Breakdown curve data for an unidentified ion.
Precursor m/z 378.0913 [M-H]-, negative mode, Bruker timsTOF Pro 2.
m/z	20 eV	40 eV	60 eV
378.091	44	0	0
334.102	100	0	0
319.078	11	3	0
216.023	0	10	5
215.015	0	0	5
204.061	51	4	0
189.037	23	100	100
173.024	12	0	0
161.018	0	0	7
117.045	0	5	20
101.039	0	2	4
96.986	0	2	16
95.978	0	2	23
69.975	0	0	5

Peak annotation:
334.102 C19H16N3OS-; 204.061 C10H10N3S-; 173.024 C10H5O3-
Identify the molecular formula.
C20H17N3O3S
Structural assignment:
CSc1cnn(-c2ccccc2)c1NC(=O)C1Cc2ccccc2C(=O)O1
